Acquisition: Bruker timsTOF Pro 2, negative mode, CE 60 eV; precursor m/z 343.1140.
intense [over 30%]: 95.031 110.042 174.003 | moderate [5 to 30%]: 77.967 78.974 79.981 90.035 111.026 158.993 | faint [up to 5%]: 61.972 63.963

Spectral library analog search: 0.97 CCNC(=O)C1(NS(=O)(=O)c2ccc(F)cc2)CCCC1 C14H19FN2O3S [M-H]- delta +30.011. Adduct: [M-H]-. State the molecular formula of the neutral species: C15H21FN2O4S. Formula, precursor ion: C15H20FN2O4S-. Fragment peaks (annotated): 174.003 C6H5FNO2S-; 158.993 C6H4FO2S-; 95.031 C6H4F-; 79.981 H2NO2S-; 77.967 NO2S-. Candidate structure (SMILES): CC1CN(C(=O)CCCNS(=O)(=O)c2ccc(F)cc2)CCO1.
